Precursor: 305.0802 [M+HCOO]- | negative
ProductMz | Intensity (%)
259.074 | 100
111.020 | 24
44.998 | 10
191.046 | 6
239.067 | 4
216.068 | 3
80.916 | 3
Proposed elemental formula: C10H13FN2O5. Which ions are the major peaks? 259.074 C10H12FN2O5-; 191.046 C9H7N2O3-; 111.020 C4H3N2O2-. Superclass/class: Pyrimidine nucleosides / Pyrimidine 2-deoxyribonucleosides. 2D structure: CC1(F)C(O)C(CO)OC1n1ccc(=O)[nH]c1=O. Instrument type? Orbitrap ID-X. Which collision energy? NCE 15%.
